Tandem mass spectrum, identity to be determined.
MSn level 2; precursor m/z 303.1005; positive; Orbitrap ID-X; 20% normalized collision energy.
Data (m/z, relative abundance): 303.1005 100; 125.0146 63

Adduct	[M+H]+
Neutral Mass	302.0934
Precursor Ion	C15H16ClN4O+
Fragments	125.0146 C7H6Cl+
Diagnostic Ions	125.0146 = chlorobenzyl
Formula	C15H15ClN4O
Rdbe	10
Groups	benzene ring; aryl chloride
Smiles	C(CC)c1nnc2c(=O)n(Cc3ccc(Cl)cc3)ccn12
